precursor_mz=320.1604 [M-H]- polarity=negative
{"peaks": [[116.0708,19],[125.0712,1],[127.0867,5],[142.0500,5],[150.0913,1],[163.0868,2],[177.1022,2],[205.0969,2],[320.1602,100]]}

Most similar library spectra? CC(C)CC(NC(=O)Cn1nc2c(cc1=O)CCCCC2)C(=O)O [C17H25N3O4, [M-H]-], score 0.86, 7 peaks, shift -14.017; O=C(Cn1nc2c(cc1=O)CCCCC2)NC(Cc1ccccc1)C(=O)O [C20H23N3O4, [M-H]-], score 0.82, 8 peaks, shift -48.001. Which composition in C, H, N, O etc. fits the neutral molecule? C16H23N3O4. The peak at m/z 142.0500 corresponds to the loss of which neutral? C10H14N2O. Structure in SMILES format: CC(C)C(NC(=O)Cn1nc2c(cc1=O)CCCCC2)C(=O)O. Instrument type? Orbitrap ID-X. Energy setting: NCE 20%.
